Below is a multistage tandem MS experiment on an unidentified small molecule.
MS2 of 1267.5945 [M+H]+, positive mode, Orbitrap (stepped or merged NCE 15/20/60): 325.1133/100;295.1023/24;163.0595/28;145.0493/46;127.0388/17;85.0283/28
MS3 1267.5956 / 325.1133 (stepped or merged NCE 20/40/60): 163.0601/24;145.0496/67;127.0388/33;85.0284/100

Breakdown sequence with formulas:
C59H95O29+, minus C47H74O19 gives C12H21O10+
Formula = C59H94O29
Np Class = Terpenoids; Triterpenoids
Smiles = CC1(C)CCC2(C(=O)OC3OC(COC4OC(CO)C(O)C(O)C4OC4OC(CO)C(O)C(O)C4O)C(O)C(OC4OC(CO)C(O)C(O)C4O)C3O)CCC3(C)C(=CCC4C5(C)CCC(OC6OCC(O)C(O)C6O)C(C)(C(=O)O)C5CCC43C)C2C1
Main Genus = Dianthus
